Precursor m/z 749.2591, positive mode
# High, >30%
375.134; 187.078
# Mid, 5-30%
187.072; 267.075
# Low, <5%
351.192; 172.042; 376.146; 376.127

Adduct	[2M+H]+
Formula	C22H18N2O4
Fragments	375.134 C22H19N2O4+; 267.075 C15H11N2O3+
Rdbe	15
Smiles	n1c(O)cc(C(=O)NC(c2ccc(OC)cc2)c2ccco2)c2ccccc12
Instrument	Bruker timsTOF Pro 2
Collision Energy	40 eV
Ccs	257.8
